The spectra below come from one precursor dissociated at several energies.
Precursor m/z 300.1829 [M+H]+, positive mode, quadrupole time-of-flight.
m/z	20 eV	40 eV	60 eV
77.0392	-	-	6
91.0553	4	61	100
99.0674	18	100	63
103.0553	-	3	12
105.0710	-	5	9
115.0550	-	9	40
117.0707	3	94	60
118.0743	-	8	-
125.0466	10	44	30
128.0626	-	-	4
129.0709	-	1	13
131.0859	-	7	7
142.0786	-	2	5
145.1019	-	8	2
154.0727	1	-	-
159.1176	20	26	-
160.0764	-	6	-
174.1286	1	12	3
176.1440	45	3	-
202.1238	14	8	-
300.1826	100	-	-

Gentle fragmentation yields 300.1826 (C16H22N5O+) as the main ion, while stronger fragmentation makes 91.0553 (C7H7+) the main ion.
Fragment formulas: 202.1238 C13H16NO+, 176.1440 C12H18N+, 174.1286 C12H16N+, 159.1176 C12H15+, 129.0709 C10H9+, 125.0466 C4H5N4O+, 117.0707 C9H9+, 115.0550 C9H7+. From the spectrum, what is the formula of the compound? C16H21N5O. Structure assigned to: 4,4-dimethyl-N-(1-methyl-1H-1,2,4-triazol-5-yl)-2-phenylpyrrolidine-1-carboxamide. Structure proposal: N1(C(=O)Nc2ncnn2C)CC(C)(C)CC1c1ccccc1.
